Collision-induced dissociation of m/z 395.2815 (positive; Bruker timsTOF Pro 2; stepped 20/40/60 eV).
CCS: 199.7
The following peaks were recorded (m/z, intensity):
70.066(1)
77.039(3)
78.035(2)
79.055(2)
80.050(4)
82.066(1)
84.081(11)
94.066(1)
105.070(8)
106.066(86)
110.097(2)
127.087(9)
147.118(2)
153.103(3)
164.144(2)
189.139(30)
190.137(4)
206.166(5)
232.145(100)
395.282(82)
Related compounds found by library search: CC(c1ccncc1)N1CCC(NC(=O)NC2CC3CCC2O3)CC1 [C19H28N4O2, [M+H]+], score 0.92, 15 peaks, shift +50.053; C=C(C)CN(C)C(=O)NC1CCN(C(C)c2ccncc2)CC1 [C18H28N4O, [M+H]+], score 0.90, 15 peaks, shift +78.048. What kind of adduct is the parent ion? [M+H]+. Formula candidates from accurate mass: C24H34N4O (+2.4 ppm), C24H42S2 (+3.6 ppm), C19H40FN2O3P (-4.7 ppm); 29 CHNOPSFCl formulas within 10 ppm. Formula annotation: C24H34N4O. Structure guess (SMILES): c1cc(C)cc(C(C)(C)CNC(=O)NC2CCN(C(C)c3ccncc3)CC2)c1.
